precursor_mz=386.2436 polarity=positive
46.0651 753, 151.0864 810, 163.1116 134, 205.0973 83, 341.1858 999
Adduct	[M+H-H2O]+
Neutral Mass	403.2471
Formula	C22H33N3O4
Fragments	205.0973 C11H13N2O2+; 163.1116 C11H15O+; 151.0864 C8H11N2O+
Rdbe	8
Name	PROPAN-2-YL 2,4-DIMETHYL-5-{4-[2-OXO-2-(PYRROLIDIN-1-YL)ETHYL]PIPERIDINE-1-CARBONYL}-1H-PYRROLE-3-CARBOXYLATE
Smiles	Cc1[nH]c(C(=O)N2CCC(CC(=O)N3CCCC3)CC2)c(C)c1C(=O)OC(C)C
Instrument	Orbitrap ID-X
Collision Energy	NCE 20
